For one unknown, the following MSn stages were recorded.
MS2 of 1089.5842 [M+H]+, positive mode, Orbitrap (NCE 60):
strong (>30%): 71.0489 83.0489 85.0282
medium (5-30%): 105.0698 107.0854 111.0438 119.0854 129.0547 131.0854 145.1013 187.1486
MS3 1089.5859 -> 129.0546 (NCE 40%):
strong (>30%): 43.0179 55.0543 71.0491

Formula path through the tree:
C54H89O22+ -(C48H80O19)-> C6H9O3+
{"formula": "C54H88O22", "class": "Terpene glycosides", "smiles": "CC1OC(OC2C(CO)OC(OC3C(O)C(CO)OC(OC4CCC5(C)C(CCC6(C)C5C=CC57OCC8(CCC(C)(C)CC85)C(O)CC67C)C4(C)CO)C3OC3OC(C)C(O)C(O)C3O)C(O)C2O)C(O)C(O)C1O"}
